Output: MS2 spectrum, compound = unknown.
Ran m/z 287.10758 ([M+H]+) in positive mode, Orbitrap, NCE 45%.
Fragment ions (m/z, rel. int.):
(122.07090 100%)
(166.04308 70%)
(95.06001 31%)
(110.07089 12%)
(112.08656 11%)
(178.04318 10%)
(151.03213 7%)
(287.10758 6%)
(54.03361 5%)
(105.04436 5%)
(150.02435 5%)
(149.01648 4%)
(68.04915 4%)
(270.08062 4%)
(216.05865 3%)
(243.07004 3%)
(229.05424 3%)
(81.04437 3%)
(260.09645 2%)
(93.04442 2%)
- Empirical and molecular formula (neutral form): C13H14N6S
- Functional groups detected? aniline nitrogen, thiophene, pyrazole, pyrimidine
- Assigned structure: Cc1csc2ncnc(N3Cc4c(N)nn(C)c4C3)c12
